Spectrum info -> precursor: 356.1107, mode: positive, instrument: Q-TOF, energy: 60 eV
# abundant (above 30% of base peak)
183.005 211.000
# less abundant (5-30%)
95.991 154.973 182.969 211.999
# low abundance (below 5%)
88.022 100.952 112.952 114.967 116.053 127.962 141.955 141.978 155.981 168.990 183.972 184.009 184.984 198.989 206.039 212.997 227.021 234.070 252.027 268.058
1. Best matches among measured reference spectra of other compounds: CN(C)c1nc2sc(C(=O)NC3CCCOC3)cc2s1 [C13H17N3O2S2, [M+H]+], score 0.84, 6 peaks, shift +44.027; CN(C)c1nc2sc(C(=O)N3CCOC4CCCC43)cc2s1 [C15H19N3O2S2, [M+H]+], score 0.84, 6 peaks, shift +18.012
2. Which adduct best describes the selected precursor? [M+H]+
3. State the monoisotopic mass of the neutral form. 355.1024
4. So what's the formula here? C15H21N3O3S2
5. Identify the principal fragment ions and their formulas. 252.027 C10H10N3OS2+, 211.000 C8H7N2OS2+, 183.005 C7H7N2S2+, 182.969 C6H3N2OS2+, 155.981 C5H4N2S2+, 154.973 C5H3N2S2+
6. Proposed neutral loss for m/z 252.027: C5H12O2
7. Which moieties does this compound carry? ester, amide, methoxy, thiophene, thiazole
8. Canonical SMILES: CCN(CC)c1nc2sc(C(=O)NC(C)(C)C(=O)OC)cc2s1
